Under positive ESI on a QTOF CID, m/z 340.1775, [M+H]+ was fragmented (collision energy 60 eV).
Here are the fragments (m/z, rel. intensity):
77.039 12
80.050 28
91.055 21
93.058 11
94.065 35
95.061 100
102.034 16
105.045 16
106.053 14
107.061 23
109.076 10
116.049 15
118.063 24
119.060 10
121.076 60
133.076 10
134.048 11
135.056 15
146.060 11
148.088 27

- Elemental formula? C18H21N5O2
- Annotation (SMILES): Cn1cc(C2CN(CCOc3cccc(C#N)c3)CC2C(N)=O)cn1
- So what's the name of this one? (3R,4S)-1-[2-(3-cyanophenoxy)ethyl]-4-(1-methyl-1H-pyrazol-4-yl)pyrrolidine-3-carboxamide
